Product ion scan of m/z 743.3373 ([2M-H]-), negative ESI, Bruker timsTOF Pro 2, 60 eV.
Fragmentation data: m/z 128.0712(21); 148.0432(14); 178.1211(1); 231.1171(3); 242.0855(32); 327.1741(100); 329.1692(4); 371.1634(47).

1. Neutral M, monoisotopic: 372.1719
2. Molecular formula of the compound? C17H28N2O5S
3. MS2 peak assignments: 371.1634 C17H27N2O5S-; 327.1741 C16H27N2O3S-; 242.0855 C11H16NO3S-; 231.1171 C10H19N2O2S-; 148.0432 C5H10NO2S-; 128.0712 C6H10NO2-
4. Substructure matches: carboxylic acid, amide, sulfonamide, piperidine
5. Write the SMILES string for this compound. C1CCN(S(=O)(=O)C2CCCN(C(=O)C3CCCC3)C2)CC1C(=O)O
